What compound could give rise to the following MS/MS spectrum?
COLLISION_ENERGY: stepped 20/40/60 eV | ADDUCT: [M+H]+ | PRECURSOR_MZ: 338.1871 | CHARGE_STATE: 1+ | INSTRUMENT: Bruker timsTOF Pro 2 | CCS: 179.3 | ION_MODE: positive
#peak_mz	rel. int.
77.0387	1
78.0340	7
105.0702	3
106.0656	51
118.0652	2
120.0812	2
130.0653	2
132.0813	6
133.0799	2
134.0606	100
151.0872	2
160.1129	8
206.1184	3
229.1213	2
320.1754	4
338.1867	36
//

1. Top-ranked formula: C20H23N3O2
2. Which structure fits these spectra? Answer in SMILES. O=C1NCCCN(C(=O)CCc2ccccn2)C1Cc1ccccc1
